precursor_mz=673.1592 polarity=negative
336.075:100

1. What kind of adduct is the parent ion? [2M-H]-
2. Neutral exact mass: 337.0820
3. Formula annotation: C11H14F3N5O2S
4. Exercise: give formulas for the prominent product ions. 336.075 C11H13F3N5O2S-
5. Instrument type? Bruker timsTOF Pro 2
6. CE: 40 eV
